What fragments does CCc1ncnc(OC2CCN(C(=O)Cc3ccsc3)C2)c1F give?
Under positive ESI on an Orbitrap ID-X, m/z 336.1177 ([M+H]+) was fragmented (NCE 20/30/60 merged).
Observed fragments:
- Large: 70.065 194.063
- Medium: 97.010 143.061
- Small: 336.118 96.044 68.049
